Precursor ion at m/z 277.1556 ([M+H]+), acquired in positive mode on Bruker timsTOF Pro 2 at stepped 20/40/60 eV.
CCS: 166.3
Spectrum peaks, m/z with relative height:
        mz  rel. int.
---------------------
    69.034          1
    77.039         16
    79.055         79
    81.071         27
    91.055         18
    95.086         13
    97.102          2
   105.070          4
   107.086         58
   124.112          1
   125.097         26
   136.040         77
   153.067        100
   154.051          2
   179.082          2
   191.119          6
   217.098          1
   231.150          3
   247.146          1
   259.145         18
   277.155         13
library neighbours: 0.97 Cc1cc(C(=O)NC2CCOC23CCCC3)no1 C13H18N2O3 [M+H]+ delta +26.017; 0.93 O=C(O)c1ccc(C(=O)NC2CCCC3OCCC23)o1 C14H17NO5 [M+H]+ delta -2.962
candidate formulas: C13H25O4P (-2.6 ppm), C15H20N2O3 (+3.4 ppm), C9H21N6O2P (+7.1 ppm), C12H24N2O3S (-8.8 ppm), C8H17FN8O2 (+9.0 ppm); 15 CHNOPSFCl formulas within 10 ppm
formula: C15H20N2O3
rdbe: 7
smiles: O=C(NC1CCOC12CCCC2)c1cc(C2CC2)on1
